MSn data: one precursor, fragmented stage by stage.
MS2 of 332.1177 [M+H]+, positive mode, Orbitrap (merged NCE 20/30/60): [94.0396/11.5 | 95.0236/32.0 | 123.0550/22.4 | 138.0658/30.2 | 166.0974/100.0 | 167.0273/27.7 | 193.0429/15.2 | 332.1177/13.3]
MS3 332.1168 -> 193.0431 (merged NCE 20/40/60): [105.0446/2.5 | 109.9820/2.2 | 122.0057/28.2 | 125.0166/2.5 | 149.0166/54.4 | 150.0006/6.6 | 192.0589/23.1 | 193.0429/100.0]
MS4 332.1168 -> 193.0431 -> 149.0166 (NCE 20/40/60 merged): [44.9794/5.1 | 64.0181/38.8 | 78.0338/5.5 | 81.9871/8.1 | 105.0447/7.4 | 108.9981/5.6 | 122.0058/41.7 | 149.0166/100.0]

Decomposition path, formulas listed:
C15H18N5O2S+ -(C6H9N3O)-> C9H9N2OS+ -(C2H4O)-> C7H5N2S+
formula: C15H17N5O2S
smiles: CCn1nccc1C(=O)NCCn1c(C)nc2sccc2c1=O
